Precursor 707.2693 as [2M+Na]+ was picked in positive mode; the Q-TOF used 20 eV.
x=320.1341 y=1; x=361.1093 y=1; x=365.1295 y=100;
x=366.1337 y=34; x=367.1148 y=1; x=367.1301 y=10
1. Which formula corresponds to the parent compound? C19H22N2O2S
